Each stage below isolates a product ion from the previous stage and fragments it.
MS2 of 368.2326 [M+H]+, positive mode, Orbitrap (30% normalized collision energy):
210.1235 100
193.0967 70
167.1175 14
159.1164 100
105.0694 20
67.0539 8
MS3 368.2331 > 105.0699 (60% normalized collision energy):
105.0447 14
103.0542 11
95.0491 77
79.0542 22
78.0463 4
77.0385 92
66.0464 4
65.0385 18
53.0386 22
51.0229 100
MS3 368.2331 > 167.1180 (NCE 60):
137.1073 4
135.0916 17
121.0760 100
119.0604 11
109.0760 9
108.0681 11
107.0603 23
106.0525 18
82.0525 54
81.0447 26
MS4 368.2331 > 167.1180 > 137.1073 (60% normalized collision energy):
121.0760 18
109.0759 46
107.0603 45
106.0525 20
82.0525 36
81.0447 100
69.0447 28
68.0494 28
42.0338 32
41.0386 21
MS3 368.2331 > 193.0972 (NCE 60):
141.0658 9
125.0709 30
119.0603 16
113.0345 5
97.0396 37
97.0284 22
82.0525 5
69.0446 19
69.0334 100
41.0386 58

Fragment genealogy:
C22H30N3O2+ -(C14H21N3O2)-> C8H9+
C22H30N3O2+ -(C13H15NO)-> C9H15N2O+ -(CH2O)-> C8H13N2+
C22H30N3O2+ -(C12H17N)-> C10H13N2O2+
Formula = C22H29N3O2
Smiles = CCn1ccnc1C1OCCC1C(=O)NC1(c2cccc(C)c2)CCCC1
